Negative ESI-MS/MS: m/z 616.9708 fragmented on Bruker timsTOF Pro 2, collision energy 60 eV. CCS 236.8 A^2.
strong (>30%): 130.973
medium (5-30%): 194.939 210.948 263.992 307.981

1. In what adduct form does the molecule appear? [2M-H]-
2. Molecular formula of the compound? C10H12ClNO4S2
3. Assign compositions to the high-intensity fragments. 307.981 C10H11ClNO4S2-; 130.973 C5H4ClS-
4. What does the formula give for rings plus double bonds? 5
5. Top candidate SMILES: Cc1cc(S(=O)(=O)NC2CC(C(=O)O)C2)sc1Cl
